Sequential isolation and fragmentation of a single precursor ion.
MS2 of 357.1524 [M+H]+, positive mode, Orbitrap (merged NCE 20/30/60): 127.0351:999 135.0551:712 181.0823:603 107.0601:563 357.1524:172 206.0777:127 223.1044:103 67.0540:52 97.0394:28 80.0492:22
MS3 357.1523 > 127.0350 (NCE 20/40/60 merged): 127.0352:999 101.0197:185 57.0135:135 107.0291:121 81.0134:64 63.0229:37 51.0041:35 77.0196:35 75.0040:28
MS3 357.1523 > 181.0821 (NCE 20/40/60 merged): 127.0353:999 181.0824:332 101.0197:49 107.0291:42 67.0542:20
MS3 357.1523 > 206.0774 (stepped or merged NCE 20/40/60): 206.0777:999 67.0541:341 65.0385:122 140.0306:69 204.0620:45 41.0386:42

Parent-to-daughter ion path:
C19H19F2N4O+ -(C12H14N4O)-> C7H5F2+
C19H19F2N4O+ -(C8H8N4O)-> C11H11F2+
Formula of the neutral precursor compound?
C19H18F2N4O
Please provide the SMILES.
Fc1ccc(C2(c3noc(CCc4cnccn4)n3)CCCC2)c(F)c1
